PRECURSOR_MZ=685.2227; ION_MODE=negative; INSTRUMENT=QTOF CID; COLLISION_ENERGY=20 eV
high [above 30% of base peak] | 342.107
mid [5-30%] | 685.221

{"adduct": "[2M-H]-", "formula": "C15H16F3N3O3", "precursor_ion": "C30H31F6N6O6-"}
